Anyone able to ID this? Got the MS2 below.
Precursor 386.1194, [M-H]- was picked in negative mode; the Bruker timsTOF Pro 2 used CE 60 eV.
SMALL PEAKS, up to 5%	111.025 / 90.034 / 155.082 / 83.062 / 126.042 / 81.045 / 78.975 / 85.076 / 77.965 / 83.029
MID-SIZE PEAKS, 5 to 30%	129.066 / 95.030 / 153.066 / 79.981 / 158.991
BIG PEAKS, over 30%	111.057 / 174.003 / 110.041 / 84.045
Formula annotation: C16H22FN3O5S. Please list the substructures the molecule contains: amide, sulfonamide, carbamate, benzene ring, piperazine, aryl fluoride. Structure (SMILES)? CCOC(=O)N1CCN(C(=O)CCNS(=O)(=O)c2ccc(F)cc2)CC1.
